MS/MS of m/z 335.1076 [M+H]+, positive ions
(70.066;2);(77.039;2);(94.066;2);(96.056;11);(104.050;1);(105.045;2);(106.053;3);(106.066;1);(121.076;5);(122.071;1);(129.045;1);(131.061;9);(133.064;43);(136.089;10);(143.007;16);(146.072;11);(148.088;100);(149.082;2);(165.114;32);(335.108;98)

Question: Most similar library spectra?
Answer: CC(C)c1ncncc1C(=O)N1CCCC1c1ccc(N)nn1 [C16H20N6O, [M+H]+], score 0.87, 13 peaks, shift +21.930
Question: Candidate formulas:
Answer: C17H14N6S (+0.8 ppm), C16H16ClFN4O (+2.0 ppm), C9H18F3N4O4P (-4.3 ppm), C13H19F5O2S (-6.8 ppm), C17H11FN6O (+7.4 ppm); 85 CHNOPSFCl formulas within 10 ppm
Question: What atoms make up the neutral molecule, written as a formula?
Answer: C16H16ClFN4O
Question: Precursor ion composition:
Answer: C16H17ClFN4O+
Question: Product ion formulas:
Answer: 143.007 C7H5ClF+; 131.061 C8H7N2+; 121.076 C7H9N2+
Question: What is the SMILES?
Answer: Nc1ccc(C2CCCN2C(=O)Cc2c(F)cccc2Cl)nn1
Question: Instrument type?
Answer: Bruker timsTOF Pro 2
Question: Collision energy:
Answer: stepped 20/40/60 eV
Question: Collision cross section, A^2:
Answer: 173.9
